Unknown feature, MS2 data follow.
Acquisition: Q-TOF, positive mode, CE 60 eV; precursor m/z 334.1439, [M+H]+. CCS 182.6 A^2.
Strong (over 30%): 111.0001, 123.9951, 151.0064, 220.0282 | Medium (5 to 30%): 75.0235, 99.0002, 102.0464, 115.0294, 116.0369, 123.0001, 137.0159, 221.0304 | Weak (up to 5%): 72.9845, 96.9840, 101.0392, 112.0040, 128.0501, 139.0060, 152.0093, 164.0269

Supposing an [M+H]+ ion, M works out to 334.1439 - 1.0073 = 333.1366 Da.
Accurate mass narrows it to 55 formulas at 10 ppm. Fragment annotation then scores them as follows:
C11H17F2N7O3 +1.6 ppm, 91%
C16H20ClN5O +3.0 ppm, 97%
C15H20N5O2P +3.5 ppm, 97%
Explained-intensity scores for C16H20ClN5O and C15H20N5O2P are indistinguishable; the molecular formula is C16H20ClN5O (+3.0 ppm, RDBE 9).
Can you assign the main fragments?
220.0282 C10H7ClN3O+, loss of C6H14N2
111.0001 C6H4Cl+, loss of C10H17N5O
75.0235 C6H3+, loss of C10H18ClN5O
Possible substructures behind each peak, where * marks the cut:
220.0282 *C(=O)c1nn(-c2cccc(Cl)c2)nc1C
111.0001 *c1cccc(Cl)c1
75.0235 *c1cccc(*)c1
Taken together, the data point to ({1-[2-(3-chlorophenyl)-5-methyl-2H-1,2,3-triazole-4-carbonyl]pyrrolidin-3-yl}methyl)(methyl)amine (C16H20ClN5O; CNCC1CCN(C(=O)c2nn(-c3cccc(Cl)c3)nc2C)C1).
